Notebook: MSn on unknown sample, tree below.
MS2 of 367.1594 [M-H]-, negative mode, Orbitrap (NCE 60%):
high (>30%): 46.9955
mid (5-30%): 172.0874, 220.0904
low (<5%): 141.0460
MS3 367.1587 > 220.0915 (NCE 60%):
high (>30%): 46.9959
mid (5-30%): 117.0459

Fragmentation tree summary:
C20H23N4OS- -(C9H9NO)-> C11H14N3S-
formula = C20H24N4OS
smiles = CSCCC(NC(=O)NCCc1ccccc1)c1nc2ccccc2[nH]1
